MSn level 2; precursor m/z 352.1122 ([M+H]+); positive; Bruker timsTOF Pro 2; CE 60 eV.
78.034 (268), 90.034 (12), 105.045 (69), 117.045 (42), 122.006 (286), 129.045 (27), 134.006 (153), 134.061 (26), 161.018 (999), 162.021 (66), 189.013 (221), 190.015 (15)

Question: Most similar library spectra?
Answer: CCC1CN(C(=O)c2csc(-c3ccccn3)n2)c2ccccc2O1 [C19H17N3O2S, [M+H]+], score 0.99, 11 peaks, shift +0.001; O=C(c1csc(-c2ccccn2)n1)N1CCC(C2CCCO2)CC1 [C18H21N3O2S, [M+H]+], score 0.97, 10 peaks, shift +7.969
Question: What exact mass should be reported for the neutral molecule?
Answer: 351.1041
Question: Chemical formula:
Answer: C19H17N3O2S
Question: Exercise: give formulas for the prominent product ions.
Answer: 189.013 C9H5N2OS+, 161.018 C8H5N2S+, 78.034 C5H4N+
Question: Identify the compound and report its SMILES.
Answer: O=C(c1csc(-c2ccccn2)n1)N1CC(C)Oc2ccc(C)cc21
